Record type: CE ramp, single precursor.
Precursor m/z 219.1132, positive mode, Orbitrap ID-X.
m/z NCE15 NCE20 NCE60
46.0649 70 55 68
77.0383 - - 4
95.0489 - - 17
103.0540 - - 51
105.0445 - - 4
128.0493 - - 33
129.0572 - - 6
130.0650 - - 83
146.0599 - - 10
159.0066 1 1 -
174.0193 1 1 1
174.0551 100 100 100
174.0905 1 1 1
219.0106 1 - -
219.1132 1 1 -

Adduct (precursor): [M+H]+. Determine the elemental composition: C12H14N2O2. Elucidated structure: CN(C)Cc1c[nH]c2ccc(C(=O)O)cc12.
